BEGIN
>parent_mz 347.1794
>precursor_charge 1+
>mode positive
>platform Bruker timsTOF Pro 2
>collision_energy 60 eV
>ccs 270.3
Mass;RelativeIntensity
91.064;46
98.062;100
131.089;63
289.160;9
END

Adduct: [M+H]+
Formula: C19H26N2O2S
Groups: amide, lactam, thioether, benzene ring
Smiles: C(CCN1CCCC1=O)NC(=O)CSC1CCCc2ccccc21
